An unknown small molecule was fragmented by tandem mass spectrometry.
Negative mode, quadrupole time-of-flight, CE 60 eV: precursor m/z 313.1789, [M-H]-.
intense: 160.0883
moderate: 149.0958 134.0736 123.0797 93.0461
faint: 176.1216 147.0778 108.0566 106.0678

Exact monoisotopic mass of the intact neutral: 314.1855
Molecular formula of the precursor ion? C16H21N6O-
What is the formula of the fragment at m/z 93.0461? C5H5N2-
Anyone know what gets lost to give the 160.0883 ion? C7H11N3O
Which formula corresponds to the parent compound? C16H22N6O
Inferred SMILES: Cc1nccnc1C(=O)N1CCCCC1c1n[nH]c(C(C)C)n1
